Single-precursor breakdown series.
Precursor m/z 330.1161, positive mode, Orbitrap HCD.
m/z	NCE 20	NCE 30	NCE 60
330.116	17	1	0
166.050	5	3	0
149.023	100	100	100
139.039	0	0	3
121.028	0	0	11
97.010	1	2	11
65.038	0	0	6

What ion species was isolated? [M+H]+
Write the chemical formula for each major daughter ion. 149.023 C8H5O3+; 121.028 C7H5O2+; 97.010 C5H5S+
So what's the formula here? C18H19NO3S
Assigned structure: O=C(NCC1(c2ccsc2)CCCC1)c1ccc2c(c1)OCO2
